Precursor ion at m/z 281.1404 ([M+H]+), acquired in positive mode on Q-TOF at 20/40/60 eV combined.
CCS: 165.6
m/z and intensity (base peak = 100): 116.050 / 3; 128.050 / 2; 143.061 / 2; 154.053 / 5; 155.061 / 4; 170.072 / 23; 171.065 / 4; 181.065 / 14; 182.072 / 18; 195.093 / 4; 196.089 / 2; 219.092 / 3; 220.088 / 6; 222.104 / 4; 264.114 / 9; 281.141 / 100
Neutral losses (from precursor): H3N (ammonia) to 264.114. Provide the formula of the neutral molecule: C16H16N4O. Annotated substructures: amide, nitrile, benzene ring, pyridine, pyrrolidine. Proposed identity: 2-[1-(3-cyanoquinolin-4-yl)pyrrolidin-3-yl]acetamide. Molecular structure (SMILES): N#Cc1cnc2ccccc2c1N1CCC(CC(N)=O)C1.
